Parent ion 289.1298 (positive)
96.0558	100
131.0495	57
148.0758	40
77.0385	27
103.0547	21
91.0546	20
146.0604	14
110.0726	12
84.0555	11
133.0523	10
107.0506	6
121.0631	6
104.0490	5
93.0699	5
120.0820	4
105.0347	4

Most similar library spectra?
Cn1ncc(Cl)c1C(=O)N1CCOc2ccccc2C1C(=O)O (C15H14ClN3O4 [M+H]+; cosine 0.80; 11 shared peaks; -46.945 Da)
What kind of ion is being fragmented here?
[M+H]+
Formula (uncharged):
C14H16N4O3
Write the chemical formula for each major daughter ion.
148.0758 C9H10NO+; 146.0604 C9H8NO+; 131.0495 C9H7O+; 110.0726 C5H8N3+; 103.0547 C8H7+; 96.0558 C4H6N3+; 91.0546 C7H7+; 77.0385 C6H5+
Diagnostic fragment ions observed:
91.0546 = benzyl/tropylium, 77.0385 = phenyl
Assigned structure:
Cc1n[nH]c(CN2CCOc3ccccc3C2C(=O)O)n1
Instrument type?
Bruker timsTOF Pro 2
Which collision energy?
60 eV
Collision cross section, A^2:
162.8
